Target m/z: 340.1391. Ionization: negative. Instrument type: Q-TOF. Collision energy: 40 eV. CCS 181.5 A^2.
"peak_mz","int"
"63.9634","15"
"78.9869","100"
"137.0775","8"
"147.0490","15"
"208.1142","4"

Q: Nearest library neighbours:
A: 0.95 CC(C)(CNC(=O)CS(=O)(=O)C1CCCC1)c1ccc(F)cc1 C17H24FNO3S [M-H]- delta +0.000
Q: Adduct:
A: [M-H]-
Q: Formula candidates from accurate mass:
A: C11H24ClN5O5 (-0.6 ppm), C17H24FNO3S (+0.8 ppm), C14H25F2NO4S (-2.5 ppm), C9H21ClFN9O2 (-7.9 ppm), C14H28FNO3S2 (-9.1 ppm); 45 CHNOPSFCl formulas within 10 ppm
Q: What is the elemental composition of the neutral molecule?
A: C17H24FNO3S
Q: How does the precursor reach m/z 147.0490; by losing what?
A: C11H12FNO
Q: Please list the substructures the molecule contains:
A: amide; sulfone; benzene ring; aryl fluoride
Q: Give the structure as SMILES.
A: CC(C)(CNC(=O)CS(=O)(=O)C1CCCC1)c1cccc(F)c1
